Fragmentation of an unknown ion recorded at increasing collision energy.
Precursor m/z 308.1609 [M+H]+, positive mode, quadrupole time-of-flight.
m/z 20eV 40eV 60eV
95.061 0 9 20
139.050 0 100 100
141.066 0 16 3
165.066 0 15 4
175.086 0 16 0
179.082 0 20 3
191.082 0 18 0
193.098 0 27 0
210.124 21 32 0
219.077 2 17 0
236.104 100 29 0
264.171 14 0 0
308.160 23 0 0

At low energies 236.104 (C11H14N3O3+) dominates the spectrum; 139.050 (C6H7N2O2+) does so at high energies.
What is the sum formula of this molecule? C15H21N3O4. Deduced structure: n1(C)nc(C2CCCN(C(=O)OCC3CC3)C2)cc1C(=O)O.
